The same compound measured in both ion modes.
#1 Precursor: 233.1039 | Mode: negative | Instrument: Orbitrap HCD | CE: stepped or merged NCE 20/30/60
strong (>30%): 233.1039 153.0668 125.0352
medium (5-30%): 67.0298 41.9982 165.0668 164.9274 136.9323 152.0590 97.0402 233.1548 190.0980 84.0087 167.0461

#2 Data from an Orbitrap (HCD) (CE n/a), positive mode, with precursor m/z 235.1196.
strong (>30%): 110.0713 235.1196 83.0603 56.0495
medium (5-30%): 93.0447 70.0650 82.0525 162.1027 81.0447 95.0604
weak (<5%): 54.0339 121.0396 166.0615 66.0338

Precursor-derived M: 234.1112 from 233.1039 as [M-H]-, 234.1123 from 235.1196 as [M+H]+.
{"formula": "C11H14N4O2", "fragments": "from the [M-H]- precursor, 165.0668 C8H9N2O2-; 153.0668 C7H9N2O2-; 125.0352 C5H5N2O2-; 67.0298 C3H3N2-; 41.9982 CNO-", "name": "Cyclo(his-pro)", "smiles": "C1(=O)C(Cc2cnc[nH]2)NC(=O)C2CCCN12"}
